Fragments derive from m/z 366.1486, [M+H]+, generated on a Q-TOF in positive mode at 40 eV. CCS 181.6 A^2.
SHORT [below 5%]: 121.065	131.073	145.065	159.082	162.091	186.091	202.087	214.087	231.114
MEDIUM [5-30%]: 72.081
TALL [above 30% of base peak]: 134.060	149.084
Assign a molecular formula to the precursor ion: C17H24N3O4S+. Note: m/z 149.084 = C9H11NO+. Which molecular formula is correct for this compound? C17H23N3O4S. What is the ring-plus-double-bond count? 8. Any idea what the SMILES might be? COc1ccc(C(CNS(=O)(=O)Cc2ccon2)N2CCCC2)cc1. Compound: N-[2-(4-methoxyphenyl)-2-(pyrrolidin-1-yl)ethyl]-1-(1,2-oxazol-3-yl)methanesulfonamide.
